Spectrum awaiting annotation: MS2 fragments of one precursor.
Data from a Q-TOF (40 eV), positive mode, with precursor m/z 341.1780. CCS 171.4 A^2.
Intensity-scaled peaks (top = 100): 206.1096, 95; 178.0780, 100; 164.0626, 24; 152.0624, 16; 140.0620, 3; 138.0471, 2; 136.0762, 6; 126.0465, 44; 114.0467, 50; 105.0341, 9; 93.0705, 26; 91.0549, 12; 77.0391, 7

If [M+H]+ is correct, the neutral compound is 341.1780 - 1.0073 = 340.1707 Da.
Accurate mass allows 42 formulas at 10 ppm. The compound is C19H21FN4O (+2.3 ppm, 11 rings plus double bonds).
Consistent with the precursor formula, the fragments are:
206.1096 C11H13FN3+, loss of C8H9NO
178.0780 C9H9FN3+, loss of C10H13NO
164.0626 C8H7FN3+, loss of C11H15NO
152.0624 C7H7FN3+, loss of C12H15NO
126.0465 C5H5FN3+, loss of C14H17NO
114.0467 C4H5FN3+, loss of C15H17NO
105.0341 C7H5O+, loss of C12H17FN4; benzoyl
Which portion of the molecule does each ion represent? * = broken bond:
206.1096 *C1CC2CCC(C1)N2c1ncc(F)cn1
164.0626 *C1CCC(*)N1c1ncc(F)cn1
114.0467 *N(*)c1ncc(F)cn1
105.0341 *C(=O)c1ccccc1
With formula C19H21FN4O, the structure that explains the spectrum is C12CCC(CC(N(C)C(=O)c3ccccc3)C1)N2c1ncc(F)cn1.
